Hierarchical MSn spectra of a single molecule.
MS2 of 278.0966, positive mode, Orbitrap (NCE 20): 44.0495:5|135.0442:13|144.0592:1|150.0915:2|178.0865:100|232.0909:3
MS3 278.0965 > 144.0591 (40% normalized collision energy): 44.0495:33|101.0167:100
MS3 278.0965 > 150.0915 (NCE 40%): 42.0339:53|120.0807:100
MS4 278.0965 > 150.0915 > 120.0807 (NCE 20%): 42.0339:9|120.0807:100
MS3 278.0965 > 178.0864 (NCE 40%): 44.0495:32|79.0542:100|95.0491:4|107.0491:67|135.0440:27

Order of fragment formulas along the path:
C13H16N3O2S+ -(C8H6O2)-> C5H10N3S+
C13H16N3O2S+ -(C4H4N2OS)-> C9H12NO+ -(CH2O)-> C8H10N+
C13H16N3O2S+ -(C3H4N2S)-> C10H12NO2+
{"adduct": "[M+H]+", "formula": "C13H15N3O2S", "name": "2-{methyl[(5-methyl-1,3,4-thiadiazol-2-yl)methyl]amino}-2-phenylacetic acid", "smiles": "c1ccc(C(C(=O)O)N(C)Cc2nnc(C)s2)cc1"}
